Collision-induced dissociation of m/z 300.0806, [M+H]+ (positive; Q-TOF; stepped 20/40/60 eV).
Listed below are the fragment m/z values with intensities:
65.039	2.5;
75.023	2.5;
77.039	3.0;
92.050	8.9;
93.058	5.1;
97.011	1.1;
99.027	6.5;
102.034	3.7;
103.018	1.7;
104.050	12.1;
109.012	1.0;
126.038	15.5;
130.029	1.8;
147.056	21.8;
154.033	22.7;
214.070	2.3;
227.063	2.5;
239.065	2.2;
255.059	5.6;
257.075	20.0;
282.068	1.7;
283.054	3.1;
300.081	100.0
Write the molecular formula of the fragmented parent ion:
C15H14N3O2S+
Fragmentation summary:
283.054 C15H11N2O2S+, 257.075 C14H13N2OS+, 255.059 C14H11N2OS+, 104.050 C7H6N+, 102.034 C7H4N+, 93.058 C6H7N+, 92.050 C6H6N+, 77.039 C6H5+
Characteristic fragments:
77.039 = phenyl
Candidate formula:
C15H13N3O2S
Compute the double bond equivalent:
11
Detected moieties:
amide, benzene ring, thiophene, pyrimidine
Structural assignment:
Cc1sc2nc(-c3cccc(C(N)=O)c3)[nH]c(=O)c2c1C
